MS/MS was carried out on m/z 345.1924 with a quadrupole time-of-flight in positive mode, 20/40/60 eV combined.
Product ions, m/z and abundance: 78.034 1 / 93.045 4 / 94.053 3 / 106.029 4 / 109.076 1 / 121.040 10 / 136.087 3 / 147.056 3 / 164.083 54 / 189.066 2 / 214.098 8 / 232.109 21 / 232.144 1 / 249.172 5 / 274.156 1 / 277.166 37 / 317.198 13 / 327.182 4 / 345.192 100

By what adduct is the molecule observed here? [M+H]+. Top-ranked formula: C18H24N4O3. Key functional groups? amide, lactam, pyridine, piperazine. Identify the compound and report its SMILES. c1cnc(NC(=O)C2CC2)cc1C(=O)N1CCNC(=O)C1CC(C)C.
